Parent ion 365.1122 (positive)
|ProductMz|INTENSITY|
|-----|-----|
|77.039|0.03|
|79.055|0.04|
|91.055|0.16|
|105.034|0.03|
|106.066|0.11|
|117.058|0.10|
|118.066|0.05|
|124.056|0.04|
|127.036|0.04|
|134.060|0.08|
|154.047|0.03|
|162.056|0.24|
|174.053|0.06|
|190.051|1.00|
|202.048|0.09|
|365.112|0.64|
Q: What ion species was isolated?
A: [M+H]+
Q: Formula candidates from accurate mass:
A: C12H20N4O7S (-1.0 ppm), C13H21N2O8P (+3.8 ppm), C18H15F3N2O3 (+4.0 ppm), C13H21F5N2S2 (-4.7 ppm), C23H18ClFO (+5.2 ppm); 129 CHNOPSFCl formulas within 10 ppm
Q: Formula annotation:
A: C18H15F3N2O3
Q: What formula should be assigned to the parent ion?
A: C18H16F3N2O3+
Q: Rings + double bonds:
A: 11
Q: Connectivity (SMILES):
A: O=C1OCCN1c1cccc(C(=O)N(CC(F)F)c2ccc(F)cc2)c1
Q: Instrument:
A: Bruker timsTOF Pro 2
Q: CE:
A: 20/40/60 eV combined
